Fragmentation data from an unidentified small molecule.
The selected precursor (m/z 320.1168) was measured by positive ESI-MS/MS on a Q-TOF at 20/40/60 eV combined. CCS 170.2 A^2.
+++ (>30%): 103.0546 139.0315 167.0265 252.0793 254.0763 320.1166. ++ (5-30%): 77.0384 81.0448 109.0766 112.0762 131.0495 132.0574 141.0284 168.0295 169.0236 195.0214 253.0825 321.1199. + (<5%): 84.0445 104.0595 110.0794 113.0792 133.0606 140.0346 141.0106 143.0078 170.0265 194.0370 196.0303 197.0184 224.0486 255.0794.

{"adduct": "[M+H]+", "neutral_mass": "319.1088", "formula": "C16H18ClN3O2", "rdbe": "9", "smiles": "O=C(NCCCn1cccn1)C1COc2ccc(Cl)cc2C1"}
